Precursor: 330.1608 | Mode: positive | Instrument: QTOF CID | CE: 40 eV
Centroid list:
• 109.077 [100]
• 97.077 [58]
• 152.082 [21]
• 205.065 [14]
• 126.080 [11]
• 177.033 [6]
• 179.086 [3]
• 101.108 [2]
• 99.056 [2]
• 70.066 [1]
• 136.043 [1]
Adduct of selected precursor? [M+H]+. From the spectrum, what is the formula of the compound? C13H23N5O3S. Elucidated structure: S(C)(=O)(=O)N1CCCN(C(=O)NCc2cnn(C)c2C)CC1.
